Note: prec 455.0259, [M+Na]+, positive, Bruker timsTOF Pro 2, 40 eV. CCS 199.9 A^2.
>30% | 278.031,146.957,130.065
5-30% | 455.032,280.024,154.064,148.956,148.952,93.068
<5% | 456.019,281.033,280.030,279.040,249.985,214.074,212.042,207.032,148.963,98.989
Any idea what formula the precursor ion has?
C20H17ClN2NaO3S2+
The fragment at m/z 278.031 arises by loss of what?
C7H5ClNNaO
Elemental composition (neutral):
C20H17ClN2O3S2
Substructures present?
amide; sulfonamide; benzene ring; thiophene; aryl chloride
Candidate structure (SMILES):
c1ccc2c(c1)CC(C(=O)Nc1ccccc1Cl)N(S(=O)(=O)c1cccs1)C2
Which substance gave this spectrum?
N-(2-chlorophenyl)-2-(thiophene-2-sulfonyl)-1,2,3,4-tetrahydroisoquinoline-3-carboxamide
